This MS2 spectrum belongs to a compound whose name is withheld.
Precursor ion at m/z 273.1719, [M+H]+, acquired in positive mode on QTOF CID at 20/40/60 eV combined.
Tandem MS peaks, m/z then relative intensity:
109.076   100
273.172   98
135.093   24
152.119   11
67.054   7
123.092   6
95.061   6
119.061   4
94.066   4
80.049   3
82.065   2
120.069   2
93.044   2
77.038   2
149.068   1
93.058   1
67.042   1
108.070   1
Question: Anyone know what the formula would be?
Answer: C15H20N4O
Question: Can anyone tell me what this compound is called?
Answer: 1-(2-{1-methyl-1H,4H,5H,6H,7H,8H-pyrazolo[4,3-c]azepin-5-yl}-2-oxoethyl)cyclobutane-1-carbonitrile
Question: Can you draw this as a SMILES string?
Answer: Cn1ncc2c1CCCN(C(=O)CC1(C#N)CCC1)C2
